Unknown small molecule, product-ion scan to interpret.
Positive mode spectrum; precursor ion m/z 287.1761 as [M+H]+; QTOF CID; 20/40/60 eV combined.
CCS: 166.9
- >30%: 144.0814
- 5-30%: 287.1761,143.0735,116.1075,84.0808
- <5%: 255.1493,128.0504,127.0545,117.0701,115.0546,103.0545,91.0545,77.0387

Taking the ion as [M+H]+, the neutral mass is 287.1761 - 1.0073 = 286.1688 Da.
Within 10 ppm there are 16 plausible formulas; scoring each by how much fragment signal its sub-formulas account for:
C8H24FN6O2P +2.0 ppm, 87%
C17H22N2O2 +2.4 ppm, 96%
C10H19FN8O +7.8 ppm, 33%
C17H22N2O2 (+2.4 ppm, RDBE 8) gives the best fit to the product ions.
Assign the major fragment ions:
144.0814 C10H10N+, loss of C7H13NO2
143.0735 C10H9N+, loss of C7H14NO2
128.0504 C9H6N+, loss of C8H17NO2
116.1075 C6H14NO+, loss of C11H9NO
84.0808 C5H10N+, loss of C12H13NO2; tetrahydropyridinium (piperidine type)
Substructure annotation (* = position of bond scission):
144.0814 *Cc1cn(C)c2ccccc12
143.0735 *Cc1cn(C)c2ccccc12
128.0504 *c1cn(C)c2ccccc12
116.1075 *N1CCCC(OC)C1
Spectrum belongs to 1-(3-methoxypiperidin-1-yl)-2-(1-methyl-1H-indol-3-yl)ethan-1-one (C17H22N2O2); structure given as COC1CCCN(C(=O)Cc2cn(C)c3ccccc23)C1.
